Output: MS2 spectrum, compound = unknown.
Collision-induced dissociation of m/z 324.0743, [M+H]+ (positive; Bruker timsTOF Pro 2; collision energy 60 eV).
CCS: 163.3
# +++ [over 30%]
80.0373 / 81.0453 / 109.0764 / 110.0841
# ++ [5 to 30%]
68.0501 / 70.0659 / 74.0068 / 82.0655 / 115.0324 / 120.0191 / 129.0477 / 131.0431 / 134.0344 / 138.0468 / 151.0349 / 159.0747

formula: C10H12F3N5O2S
smiles: CCn1cc(S(=O)(=O)Nc2c[nH]nc2C(F)(F)F)nc1C
